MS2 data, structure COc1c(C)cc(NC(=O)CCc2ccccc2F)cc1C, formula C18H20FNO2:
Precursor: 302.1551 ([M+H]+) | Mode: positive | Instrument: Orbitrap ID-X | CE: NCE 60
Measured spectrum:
[68.0491, 0.05]
[103.0539, 0.29] C8H7+
[105.0696, 0.04] C8H9+
[109.0445, 0.20] C7H6F+
[120.0805, 0.44] C8H10N+
[121.0883, 0.34] C8H11N+
[122.0598, 0.21]
[123.0602, 0.55] C8H8F+
[135.0803, 0.11] C9H11O+
[137.0834, 1.00] C8H11NO+
[150.0912, 0.04] C9H12NO+
[152.1069, 0.41] C9H14NO+
